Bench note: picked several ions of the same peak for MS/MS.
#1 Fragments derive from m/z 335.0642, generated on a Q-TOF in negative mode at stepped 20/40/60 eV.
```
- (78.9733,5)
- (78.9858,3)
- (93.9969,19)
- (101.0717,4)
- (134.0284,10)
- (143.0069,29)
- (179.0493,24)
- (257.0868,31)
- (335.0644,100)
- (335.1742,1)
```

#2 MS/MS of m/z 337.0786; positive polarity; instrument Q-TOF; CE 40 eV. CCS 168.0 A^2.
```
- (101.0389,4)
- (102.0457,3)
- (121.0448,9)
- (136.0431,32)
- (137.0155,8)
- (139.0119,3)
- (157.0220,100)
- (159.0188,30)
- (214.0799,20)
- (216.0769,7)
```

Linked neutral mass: 336.0715 from 335.0642 as [M-H]-, 336.0713 from 337.0786 as [M+H]+
{"formula": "C13H18ClFN2O3S", "fragments": "from the [M-H]- precursor, 257.0868 C12H15ClFN2O-, 179.0493 C5H11N2O3S-, 143.0069 C7H5ClF-, 134.0284 C4H8NO2S-, 93.9969 CH4NO2S-", "smiles": "CC(C)(NS(C)(=O)=O)C(=O)NCCc1ccc(F)cc1Cl"}
